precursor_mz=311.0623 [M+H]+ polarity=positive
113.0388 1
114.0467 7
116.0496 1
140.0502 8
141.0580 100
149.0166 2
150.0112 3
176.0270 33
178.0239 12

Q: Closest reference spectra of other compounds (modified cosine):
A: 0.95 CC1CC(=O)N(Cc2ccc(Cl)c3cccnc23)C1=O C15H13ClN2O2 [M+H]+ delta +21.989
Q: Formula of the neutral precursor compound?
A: C14H15ClN2O2S
Q: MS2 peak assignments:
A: 176.0270 C10H7ClN+, 141.0580 C10H7N+, 140.0502 C10H6N+
Q: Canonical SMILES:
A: O=S1(=O)CCC(NCc2ccc(Cl)c3cccnc23)C1
Q: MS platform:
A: Bruker timsTOF Pro 2
Q: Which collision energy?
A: 60 eV
Q: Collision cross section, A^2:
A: 163.3
